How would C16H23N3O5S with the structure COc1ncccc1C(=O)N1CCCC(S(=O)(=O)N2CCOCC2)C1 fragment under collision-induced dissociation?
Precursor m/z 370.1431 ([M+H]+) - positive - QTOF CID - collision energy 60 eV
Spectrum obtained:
78.034=483, 80.050=172, 84.081=28, 106.029=129, 108.045=151, 122.024=69, 136.040=999, 189.104=60
Collision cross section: 181.8
